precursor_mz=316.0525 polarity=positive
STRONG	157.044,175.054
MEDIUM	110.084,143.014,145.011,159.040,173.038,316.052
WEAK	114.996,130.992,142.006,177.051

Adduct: [M+H]+
Formula: C12H14ClN3O3S
Rdbe: 7
Smiles: CC(C)n1cnc(S(=O)(=O)Nc2c(O)cccc2Cl)c1
Instrument: Bruker timsTOF Pro 2
Collision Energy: 20 eV
Ccs: 167.3
